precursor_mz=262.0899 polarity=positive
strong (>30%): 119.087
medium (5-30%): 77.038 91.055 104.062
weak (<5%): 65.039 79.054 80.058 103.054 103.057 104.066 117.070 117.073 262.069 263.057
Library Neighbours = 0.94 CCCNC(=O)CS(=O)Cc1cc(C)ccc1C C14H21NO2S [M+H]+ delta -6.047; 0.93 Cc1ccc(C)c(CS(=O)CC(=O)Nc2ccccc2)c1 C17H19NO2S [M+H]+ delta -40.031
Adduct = [M+H]+
Neutral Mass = 261.0823
Formula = C14H15NO2S
Fragments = 119.087 C9H11+, 104.062 C8H8+, 103.054 C8H7+, 91.055 C7H7+, 77.038 C6H5+
Name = 2-[(2,5-dimethylphenyl)methanesulfonyl]pyridine
Smiles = Cc1ccc(C)c(CS(=O)(=O)c2ccccn2)c1
Instrument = Bruker timsTOF Pro 2
Collision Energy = 20/40/60 eV combined
Ccs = 154.1
